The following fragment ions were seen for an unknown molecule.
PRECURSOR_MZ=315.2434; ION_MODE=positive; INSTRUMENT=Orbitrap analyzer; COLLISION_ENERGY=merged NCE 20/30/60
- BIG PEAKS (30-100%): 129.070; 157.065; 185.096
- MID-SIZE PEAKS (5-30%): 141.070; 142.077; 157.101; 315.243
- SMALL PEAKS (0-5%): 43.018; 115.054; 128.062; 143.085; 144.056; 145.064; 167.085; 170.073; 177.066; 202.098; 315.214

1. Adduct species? [M+H]+
2. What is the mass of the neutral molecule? 314.2358
3. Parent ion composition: C20H31N2O+
4. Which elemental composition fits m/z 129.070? C10H9+
5. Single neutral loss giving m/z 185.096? C7H18N2
6. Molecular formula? C20H30N2O
7. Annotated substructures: secondary amine; tertiary amine; benzene ring
8. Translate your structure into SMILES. CCOc1ccc2ccccc2c1CNCCCN(CC)CC
